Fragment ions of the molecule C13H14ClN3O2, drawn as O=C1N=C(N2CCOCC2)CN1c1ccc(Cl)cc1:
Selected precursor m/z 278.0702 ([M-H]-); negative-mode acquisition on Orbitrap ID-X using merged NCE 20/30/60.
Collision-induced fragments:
41.9982 : 49 / 208.0040 : 3 / 209.0118 : 45 / 234.0432 : 8 / 235.0637 : 4 / 248.0587 : 6 / 278.0692 : 100
